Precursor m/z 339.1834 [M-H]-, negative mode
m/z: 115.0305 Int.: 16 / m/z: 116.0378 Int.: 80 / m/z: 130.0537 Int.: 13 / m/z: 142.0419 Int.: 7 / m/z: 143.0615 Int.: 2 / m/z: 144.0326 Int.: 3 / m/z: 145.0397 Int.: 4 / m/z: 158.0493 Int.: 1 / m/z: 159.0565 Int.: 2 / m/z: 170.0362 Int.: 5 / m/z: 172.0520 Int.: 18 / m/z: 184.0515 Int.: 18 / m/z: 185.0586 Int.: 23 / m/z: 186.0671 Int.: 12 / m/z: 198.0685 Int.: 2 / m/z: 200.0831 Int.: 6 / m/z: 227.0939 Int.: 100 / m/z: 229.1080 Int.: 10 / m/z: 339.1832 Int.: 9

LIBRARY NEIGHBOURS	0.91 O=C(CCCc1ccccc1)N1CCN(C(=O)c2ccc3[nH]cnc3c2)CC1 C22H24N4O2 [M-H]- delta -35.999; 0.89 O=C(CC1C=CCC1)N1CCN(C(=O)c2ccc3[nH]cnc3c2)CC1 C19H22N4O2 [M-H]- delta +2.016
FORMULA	C19H24N4O2
GROUPS	amide, benzene ring, piperazine, imidazole
SMILES	O=C(c1ccc2[nH]cnc2c1)N1CCN(C(=O)C2CCCCC2)CC1
NAME	5-(4-cyclohexanecarbonylpiperazine-1-carbonyl)-1H-1,3-benzodiazole
INSTRUMENT	Bruker timsTOF Pro 2
COLLISION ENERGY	60 eV
CCS	195.1
